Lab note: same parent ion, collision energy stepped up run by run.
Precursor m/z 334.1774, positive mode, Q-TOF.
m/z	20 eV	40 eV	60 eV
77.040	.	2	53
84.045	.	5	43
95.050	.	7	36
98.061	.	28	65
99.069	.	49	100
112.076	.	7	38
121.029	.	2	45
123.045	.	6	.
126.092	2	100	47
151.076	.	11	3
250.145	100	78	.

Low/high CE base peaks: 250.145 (C14H20NO3+) / 99.069 (C5H9NO+).
1. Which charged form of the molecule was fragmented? [M+H]+
2. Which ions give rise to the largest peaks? 250.145 C14H20NO3+; 151.076 C9H11O2+; 126.092 C7H12NO+; 121.029 C7H5O2+; 112.076 C6H10NO+; 99.069 C5H9NO+; 98.061 C5H8NO+; 95.050 C6H7O+
3. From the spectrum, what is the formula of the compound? C17H23N3O4
4. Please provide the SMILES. COc1ccccc1OCCN1CCOC(C)C1c1nc(C)no1
